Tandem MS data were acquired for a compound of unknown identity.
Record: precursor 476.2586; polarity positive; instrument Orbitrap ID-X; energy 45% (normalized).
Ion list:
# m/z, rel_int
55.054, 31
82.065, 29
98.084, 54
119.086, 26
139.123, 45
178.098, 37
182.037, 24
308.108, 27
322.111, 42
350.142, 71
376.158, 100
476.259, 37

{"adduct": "[M+H]+", "fragments": "376.158 C21H19FN5O+, 350.142 C19H17FN5O+, 322.111 C17H13FN5O+, 139.123 C8H15N2+, 98.084 C5H10N2+", "formula": "C26H30FN7O", "rdbe": "15", "groups": "methoxy; tertiary amine; aniline nitrogen; benzene ring; pyridine; piperidine; piperazine", "smiles": "C1CN(c2cnc3c(-c4ccnc5cc(F)c(OC)cc45)cnn3c2)CCC1N1CCN(C)CC1", "name": "ALK2-IN-4"}
